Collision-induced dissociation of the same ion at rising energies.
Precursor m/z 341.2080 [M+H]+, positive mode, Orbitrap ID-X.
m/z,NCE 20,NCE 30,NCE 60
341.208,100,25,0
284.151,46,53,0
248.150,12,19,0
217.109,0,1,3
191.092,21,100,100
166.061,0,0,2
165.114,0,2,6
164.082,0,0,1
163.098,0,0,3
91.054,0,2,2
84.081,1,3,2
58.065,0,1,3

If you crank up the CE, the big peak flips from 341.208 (C18H25N6O+) to 191.092 (C9H11N4O+).
{"fragments": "284.151 C15H18N5O+; 248.150 C12H18N5O+; 191.092 C9H11N4O+", "formula": "C18H24N6O", "smiles": "Cc1nc(N2CCN(C)CC2)nc(C)c1NC(=O)Nc1ccccc1"}
